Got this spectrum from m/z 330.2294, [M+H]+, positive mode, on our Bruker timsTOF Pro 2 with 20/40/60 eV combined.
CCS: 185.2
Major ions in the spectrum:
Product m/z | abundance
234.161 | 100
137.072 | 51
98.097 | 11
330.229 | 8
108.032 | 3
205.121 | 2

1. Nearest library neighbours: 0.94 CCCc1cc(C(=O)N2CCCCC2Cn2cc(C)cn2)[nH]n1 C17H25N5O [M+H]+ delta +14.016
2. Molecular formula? C18H27N5O
3. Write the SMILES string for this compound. C1CCCN(C(=O)c2cc(CCC)n[nH]2)C1Cn1nc(C)cc1C
